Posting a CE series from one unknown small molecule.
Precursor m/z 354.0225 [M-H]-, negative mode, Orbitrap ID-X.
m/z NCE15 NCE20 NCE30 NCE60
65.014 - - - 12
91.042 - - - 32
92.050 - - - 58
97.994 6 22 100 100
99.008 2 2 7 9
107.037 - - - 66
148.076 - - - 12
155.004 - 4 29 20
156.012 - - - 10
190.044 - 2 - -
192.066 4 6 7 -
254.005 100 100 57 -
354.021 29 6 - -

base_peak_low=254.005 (C9H8N3O2S2-); base_peak_high=97.994 (C3H2N2S-)
- MS2 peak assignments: 254.005 C9H8N3O2S2-; 155.004 C6H5NO2S-; 148.076 C9H10NO-; 97.994 C3H2N2S-; 92.050 C6H6N-; 91.042 C6H5N-
- Which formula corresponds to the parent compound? C13H13N3O5S2
- Substance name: succinylsulfathiazole
- Enter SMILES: O=C(O)CCC(=O)Nc1ccc(S(=O)(=O)Nc2nccs2)cc1
